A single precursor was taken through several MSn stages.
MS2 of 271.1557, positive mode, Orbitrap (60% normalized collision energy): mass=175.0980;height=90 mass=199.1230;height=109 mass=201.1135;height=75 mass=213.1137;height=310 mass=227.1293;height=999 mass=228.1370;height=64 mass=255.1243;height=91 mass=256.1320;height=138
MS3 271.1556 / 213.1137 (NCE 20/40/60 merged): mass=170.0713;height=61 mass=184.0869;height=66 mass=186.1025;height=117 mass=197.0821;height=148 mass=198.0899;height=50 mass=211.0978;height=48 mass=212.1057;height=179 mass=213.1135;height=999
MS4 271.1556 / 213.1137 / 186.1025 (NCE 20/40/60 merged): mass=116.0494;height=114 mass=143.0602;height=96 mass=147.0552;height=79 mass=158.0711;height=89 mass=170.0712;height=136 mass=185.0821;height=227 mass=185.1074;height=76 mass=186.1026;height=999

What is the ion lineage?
C15H19N4O+, minus C3H6O gives C12H13N4+, minus CHN gives C11H12N3+
Q: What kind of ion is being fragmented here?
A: [M+H-H2O]+
Q: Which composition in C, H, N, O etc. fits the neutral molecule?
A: C15H20N4O2
Q: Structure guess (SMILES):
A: c1(OC)ccc(-c2[nH]ncc2C(=O)N(C)CCNC)cc1
